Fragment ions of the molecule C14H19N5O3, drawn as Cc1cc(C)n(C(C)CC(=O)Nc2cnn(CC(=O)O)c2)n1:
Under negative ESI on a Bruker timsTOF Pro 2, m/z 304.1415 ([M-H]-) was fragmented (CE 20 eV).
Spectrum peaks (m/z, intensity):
strong (>30%): 95.0618 [C5H7N2-] 164.0831 [C8H10N3O-] 260.1519 [C13H18N5O-] 304.1426 [C14H18N5O3-]
medium (5-30%): 163.0879 [C9H11N2O-]
Collision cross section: 174.2
